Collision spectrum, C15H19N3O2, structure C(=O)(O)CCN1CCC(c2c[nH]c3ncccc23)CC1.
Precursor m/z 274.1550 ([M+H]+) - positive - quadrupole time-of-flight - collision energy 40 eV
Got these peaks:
strong (>30%): 96.0812 119.0606 154.0864 156.1023 171.0924
medium (5-30%): 70.0656 84.0448 86.0601 94.0656 102.0555 112.1122 114.0911 120.0684 128.0705 138.0909 143.0607 157.0761 183.0920 185.1079 214.1350
CCS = 168.1
